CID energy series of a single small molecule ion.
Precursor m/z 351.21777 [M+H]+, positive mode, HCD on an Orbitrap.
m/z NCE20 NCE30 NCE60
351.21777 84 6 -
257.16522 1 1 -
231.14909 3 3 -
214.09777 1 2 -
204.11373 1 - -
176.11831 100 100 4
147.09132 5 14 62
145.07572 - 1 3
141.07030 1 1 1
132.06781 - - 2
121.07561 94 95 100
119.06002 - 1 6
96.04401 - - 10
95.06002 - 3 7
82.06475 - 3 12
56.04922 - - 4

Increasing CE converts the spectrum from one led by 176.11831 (C10H14N3+) to one led by 121.07561 (C7H9N2+).
Q: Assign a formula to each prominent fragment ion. 176.11831 C10H14N3+, 147.09132 C9H11N2+, 121.07561 C7H9N2+, 82.06475 C5H8N+
What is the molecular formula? C21H26N4O
Can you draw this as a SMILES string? O=C(CN1CCN(c2ccccn2)CC1)N1CC(Cc2ccccc2)C1
